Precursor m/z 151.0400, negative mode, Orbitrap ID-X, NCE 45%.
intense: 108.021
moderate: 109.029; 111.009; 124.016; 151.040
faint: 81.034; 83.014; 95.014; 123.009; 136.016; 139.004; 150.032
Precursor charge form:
[M-H]-
Enter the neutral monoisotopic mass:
152.0473
Precursor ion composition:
C8H7O3-
Annotate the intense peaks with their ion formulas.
136.016 C7H4O3-, 109.029 C6H5O2-, 108.021 C6H4O2-
Note: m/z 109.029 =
C6H5O2-
Losses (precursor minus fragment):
CH3 (a methyl radical) to 136.016
Identify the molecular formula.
C8H8O3
In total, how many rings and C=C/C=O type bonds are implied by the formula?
5
Superclass/class:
Organic oxygen compounds > Organooxygen compounds > Carbonyl compounds
Please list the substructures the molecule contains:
ketone, phenol, benzene ring
Compound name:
3',4'-Dihydroxyacetophenone
Structure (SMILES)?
CC(=O)c1ccc(O)c(O)c1
